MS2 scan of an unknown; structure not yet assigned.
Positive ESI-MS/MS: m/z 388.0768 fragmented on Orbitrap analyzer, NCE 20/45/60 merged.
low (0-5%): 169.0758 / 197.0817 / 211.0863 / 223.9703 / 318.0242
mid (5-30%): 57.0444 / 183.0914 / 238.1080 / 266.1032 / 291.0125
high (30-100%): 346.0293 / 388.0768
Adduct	[M+H]+
Neutral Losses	C3H6 (propene) to 346.0293
Formula	C17H18BrN5O
Smiles	Cc1nc(-c2cn3c(n2)-c2ccc(Br)cc2OCC3)n(C(C)C)n1
